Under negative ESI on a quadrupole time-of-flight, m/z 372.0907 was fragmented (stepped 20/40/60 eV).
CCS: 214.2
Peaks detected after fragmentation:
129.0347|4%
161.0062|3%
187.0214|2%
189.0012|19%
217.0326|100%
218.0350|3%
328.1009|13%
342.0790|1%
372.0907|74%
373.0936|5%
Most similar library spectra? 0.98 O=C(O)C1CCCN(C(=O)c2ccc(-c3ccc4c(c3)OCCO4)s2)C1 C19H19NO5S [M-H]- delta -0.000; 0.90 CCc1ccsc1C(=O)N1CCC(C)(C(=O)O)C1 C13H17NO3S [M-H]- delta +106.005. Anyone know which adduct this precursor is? [M-H]-. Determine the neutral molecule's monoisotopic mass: 373.0984. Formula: C19H19NO5S. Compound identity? 1-[5-(2,3-dihydro-1,4-benzodioxin-6-yl)thiophene-2-carbonyl]-3-methylpyrrolidine-3-carboxylic acid. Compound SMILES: C(=O)(c1ccc(-c2ccc3c(c2)OCCO3)s1)N1CCC(C)(C(=O)O)C1.
